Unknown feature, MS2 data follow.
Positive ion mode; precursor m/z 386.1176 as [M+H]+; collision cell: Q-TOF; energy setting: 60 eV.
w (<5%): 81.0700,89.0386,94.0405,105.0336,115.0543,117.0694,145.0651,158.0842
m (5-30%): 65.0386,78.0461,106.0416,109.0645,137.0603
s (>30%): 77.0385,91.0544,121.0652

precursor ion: C19H20N3O4S+
diagnostic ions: 91.0544 = benzyl/tropylium, 77.0385 = phenyl
formula: C19H19N3O4S
smiles: COc1ccc(S(=O)(=O)Nc2nnc(-c3ccc4c(c3)CCC4)o2)c(C)c1
